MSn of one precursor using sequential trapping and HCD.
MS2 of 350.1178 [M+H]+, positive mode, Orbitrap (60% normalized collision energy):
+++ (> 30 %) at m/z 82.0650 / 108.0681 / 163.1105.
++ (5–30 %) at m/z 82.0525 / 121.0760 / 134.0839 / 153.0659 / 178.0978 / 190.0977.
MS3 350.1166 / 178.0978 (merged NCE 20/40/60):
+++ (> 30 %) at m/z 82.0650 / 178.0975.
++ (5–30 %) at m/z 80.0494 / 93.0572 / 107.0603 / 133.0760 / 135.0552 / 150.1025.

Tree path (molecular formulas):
C16H20N3O4S+, minus C7H8O3S gives C9H12N3O+
formula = C16H19N3O4S
smiles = Cc1[nH]c(C2CCN(S(=O)(=O)c3ccccc3)CC2)nc1C(=O)O
